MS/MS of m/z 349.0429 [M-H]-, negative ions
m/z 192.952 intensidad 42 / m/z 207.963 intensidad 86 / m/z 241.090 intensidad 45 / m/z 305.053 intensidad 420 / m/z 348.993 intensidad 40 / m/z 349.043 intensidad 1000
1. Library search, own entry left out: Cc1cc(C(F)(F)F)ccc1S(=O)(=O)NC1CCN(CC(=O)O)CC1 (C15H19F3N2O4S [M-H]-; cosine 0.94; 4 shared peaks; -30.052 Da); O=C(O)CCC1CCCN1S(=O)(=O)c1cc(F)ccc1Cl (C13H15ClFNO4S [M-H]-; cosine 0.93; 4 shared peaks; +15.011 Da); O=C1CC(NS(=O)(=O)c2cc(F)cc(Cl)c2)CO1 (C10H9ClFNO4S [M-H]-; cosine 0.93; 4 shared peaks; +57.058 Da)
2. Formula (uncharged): C13H16ClFN2O4S
3. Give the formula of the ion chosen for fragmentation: C13H15ClFN2O4S-
4. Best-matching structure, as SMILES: O=S(=O)(NC1CCN(CC(=O)O)CC1)c1cc(F)cc(Cl)c1
5. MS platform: Orbitrap ID-X
6. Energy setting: NCE 20%
